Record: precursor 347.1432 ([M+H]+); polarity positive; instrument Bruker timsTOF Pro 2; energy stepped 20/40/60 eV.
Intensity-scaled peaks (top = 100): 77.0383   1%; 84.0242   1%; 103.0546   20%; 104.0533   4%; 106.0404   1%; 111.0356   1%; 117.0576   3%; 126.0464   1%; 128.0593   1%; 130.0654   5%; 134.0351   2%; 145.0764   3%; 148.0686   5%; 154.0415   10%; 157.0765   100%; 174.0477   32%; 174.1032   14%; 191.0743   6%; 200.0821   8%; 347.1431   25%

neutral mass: 346.1354
fragments: 200.0821 C11H10N3O+, 191.0743 C6H9F2N4O+, 174.0477 C6H6F2N3O+, 157.0765 C10H9N2+, 154.0415 C6H5FN3O+
formula: C16H16F2N6O
groups: urea; benzene ring; imidazole; pyrazole
smiles: N(C(=O)NCc1ncc(-c2ccccc2)[nH]1)c1ccn(CC(F)F)n1
